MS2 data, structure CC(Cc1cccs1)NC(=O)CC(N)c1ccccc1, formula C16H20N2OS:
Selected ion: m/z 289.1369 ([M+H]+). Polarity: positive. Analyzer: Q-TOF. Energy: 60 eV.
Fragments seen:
77.039 3 C6H5+
79.054 9 C6H7+
81.070 4
91.054 8 C7H7+
97.011 100 C5H5S+
103.056 3 C8H7+
106.065 4 C7H8N+
125.042 7 C7H9S+
Collision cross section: 169.7
